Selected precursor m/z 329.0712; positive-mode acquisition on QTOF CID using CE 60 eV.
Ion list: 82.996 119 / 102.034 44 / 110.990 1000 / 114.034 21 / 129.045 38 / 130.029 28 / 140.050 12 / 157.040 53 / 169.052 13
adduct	[M+H]+
formula	C15H12N4O3S
smiles	COC(=O)c1cn(-c2cccc(NC(=O)c3cccs3)c2)nn1
